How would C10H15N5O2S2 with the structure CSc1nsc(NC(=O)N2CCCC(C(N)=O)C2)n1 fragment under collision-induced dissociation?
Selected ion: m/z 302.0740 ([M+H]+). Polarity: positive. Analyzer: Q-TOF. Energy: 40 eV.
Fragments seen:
173.9800 / 100 [C4H4N3OS2+]
129.1027 / 15 [C6H13N2O+]
127.0881 / 4 [C6H11N2O+]
112.0763 / 34 [C6H10NO+]
105.9783 / 37
100.0760 / 8 [C5H10NO+]
84.0809 / 27 [C5H10N+]
74.0061 / 3
Ion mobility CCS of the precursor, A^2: 164.9
